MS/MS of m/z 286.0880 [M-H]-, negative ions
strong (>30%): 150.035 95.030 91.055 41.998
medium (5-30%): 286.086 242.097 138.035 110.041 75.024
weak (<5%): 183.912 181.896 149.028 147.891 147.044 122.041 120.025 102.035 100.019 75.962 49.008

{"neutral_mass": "287.0958", "candidate_formulas": "C9H22NO5PS (-1.2 ppm), C16H14FNO3 (-1.7 ppm), C10H22ClNO4S (-1.8 ppm), C10H15FN5O2P (+1.9 ppm); 19 CHNOPSFCl formulas within 5 ppm", "formula": "C16H14FNO3", "diagnostic_ions": "41.998 = cyanate", "smiles": "O=C(NC(Cc1ccccc1)C(=O)O)c1ccc(F)cc1", "instrument": "Orbitrap ID-X, MSn scans merged into one pseudo-MS2", "collision_energy": "merged NCE 20/30/40/60"}
